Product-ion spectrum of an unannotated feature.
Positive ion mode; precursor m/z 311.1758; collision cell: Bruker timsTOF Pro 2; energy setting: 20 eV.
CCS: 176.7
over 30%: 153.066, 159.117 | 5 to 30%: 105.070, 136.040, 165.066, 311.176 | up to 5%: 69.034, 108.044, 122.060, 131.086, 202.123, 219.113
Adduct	[M+H]+
Formula	C19H22N2O2
Smiles	Cc1ccc(C2CCCCN2C(=O)c2cc(C3CC3)on2)cc1
